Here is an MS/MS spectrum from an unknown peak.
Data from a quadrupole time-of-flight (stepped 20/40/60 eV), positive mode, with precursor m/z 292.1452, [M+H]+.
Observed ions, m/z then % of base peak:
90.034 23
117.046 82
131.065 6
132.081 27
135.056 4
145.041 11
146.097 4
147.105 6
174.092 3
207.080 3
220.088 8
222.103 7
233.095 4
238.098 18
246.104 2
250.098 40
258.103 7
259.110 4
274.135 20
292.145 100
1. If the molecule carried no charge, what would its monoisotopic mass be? 291.1372
2. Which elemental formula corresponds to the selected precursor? C18H18N3O+
3. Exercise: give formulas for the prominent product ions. 274.135 C18H16N3+, 250.098 C15H12N3O+, 132.081 C9H10N+, 117.046 C7H5N2+, 90.034 C6H4N+
4. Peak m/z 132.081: C9H10N+
5. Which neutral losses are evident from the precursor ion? H2O (water) to 274.135
6. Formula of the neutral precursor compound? C18H17N3O
7. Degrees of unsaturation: 12
8. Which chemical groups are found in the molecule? amide, nitrile, benzene ring, pyridine
9. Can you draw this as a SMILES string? Cc1nc(C(=O)N2c3ccccc3CCC2C)ccc1C#N
